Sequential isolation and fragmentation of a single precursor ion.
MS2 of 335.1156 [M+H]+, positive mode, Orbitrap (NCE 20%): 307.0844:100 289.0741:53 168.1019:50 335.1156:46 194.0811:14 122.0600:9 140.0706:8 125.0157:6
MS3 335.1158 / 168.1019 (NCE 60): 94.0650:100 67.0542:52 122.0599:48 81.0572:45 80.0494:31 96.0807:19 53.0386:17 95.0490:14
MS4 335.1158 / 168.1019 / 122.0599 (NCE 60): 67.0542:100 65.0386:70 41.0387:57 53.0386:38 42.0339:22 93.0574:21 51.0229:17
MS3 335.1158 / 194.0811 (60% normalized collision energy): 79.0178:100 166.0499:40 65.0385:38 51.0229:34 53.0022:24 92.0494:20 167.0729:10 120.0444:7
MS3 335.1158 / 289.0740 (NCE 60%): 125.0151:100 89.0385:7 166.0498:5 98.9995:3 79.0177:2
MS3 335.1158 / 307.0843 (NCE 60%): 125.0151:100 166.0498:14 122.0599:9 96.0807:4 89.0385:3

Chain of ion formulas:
C17H20ClN2O3+, minus C8H6ClNO gives C9H14NO2+, minus C2H6O gives C7H8NO+
C17H20ClN2O3+, minus C7H8ClN gives C10H12NO3+
C17H20ClN2O3+, minus C2H6O gives C15H14ClN2O2+
C17H20ClN2O3+, minus C2H4 gives C15H16ClN2O3+
Determine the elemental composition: C17H19ClN2O3. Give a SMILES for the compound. CCOC(=O)c1[nH]c(C)c(C(=O)NCc2cccc(Cl)c2)c1C.
